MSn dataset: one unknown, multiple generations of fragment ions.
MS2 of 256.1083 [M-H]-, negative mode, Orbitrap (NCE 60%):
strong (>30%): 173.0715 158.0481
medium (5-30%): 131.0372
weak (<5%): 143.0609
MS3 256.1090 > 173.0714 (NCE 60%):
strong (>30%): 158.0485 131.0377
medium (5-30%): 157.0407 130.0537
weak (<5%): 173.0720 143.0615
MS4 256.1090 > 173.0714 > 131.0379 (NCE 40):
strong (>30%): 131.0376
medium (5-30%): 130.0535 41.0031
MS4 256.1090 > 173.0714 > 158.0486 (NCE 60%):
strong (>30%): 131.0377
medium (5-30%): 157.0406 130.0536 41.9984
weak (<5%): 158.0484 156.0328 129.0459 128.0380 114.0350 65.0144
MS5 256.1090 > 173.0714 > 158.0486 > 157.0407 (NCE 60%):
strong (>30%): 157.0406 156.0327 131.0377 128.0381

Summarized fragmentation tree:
C14H14N3O2- -(C4H5NO)-> C10H9N2O- -(C2H4N)-> C8H5NO-
C14H14N3O2- -(C4H5NO)-> C10H9N2O- -(CH3)-> C9H6N2O- -(H)-> C9H5N2O-
Q: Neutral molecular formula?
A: C14H15N3O2
Q: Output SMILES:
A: c1cc2ccc(NC(=O)NC3CC3)cc2n(C)c1=O
